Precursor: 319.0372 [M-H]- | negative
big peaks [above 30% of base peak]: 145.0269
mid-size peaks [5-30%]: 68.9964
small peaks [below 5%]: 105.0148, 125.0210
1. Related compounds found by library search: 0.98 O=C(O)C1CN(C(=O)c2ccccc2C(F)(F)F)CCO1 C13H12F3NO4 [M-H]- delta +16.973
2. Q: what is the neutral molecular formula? C12H11F3N2O3S
3. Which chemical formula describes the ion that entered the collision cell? C12H10F3N2O3S-
4. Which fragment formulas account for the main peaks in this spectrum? 145.0269 C7H4F3-, 125.0210 C7H3F2-, 105.0148 C7H2F-, 68.9964 CF3-
5. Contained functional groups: sulfonamide; benzene ring; trifluoromethyl
6. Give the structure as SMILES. Cc1noc(C)c1NS(=O)(=O)c1ccccc1C(F)(F)F
7. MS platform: Bruker timsTOF Pro 2
8. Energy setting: 60 eV
9. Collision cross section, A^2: 157.3
